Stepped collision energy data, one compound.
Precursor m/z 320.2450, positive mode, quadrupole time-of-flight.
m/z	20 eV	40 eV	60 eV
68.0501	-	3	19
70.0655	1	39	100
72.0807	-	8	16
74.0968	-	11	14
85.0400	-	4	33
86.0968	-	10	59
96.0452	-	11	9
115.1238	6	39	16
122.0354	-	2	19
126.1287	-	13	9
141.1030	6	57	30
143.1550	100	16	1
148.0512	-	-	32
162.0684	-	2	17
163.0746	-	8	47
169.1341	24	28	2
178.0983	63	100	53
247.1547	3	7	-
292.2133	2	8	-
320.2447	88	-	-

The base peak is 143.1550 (C8H19N2+) when the collision energy is low and 70.0655 (C4H8N+) when it is high.
Adduct: [M+H]+
Fragments: 178.0983 C9H12N3O+, 169.1341 C9H17N2O+, 163.0746 C8H9N3O+, 162.0684 C8H8N3O+, 148.0512 C7H6N3O+, 143.1550 C8H19N2+, 141.1030 C7H13N2O+, 126.1287 C8H16N+
Formula: C17H29N5O
Smiles: C(C)(C)(C)c1ncc(NC(=O)N2CCC(N(CC)CC)C2)cn1
Name: N-(2-tert-butylpyrimidin-5-yl)-3-(diethylamino)pyrrolidine-1-carboxamide
